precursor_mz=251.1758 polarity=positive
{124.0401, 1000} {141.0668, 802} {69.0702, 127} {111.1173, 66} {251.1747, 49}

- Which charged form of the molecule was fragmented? [M+H]+
- Monoisotopic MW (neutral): 250.1681
- What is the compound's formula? C14H22N2O2
- Predicted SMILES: CCc1ocnc1C(=O)NC1CCCC(C)CC1
- Instrument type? Bruker timsTOF Pro 2
- Which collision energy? 20 eV
- Collision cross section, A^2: 159.8
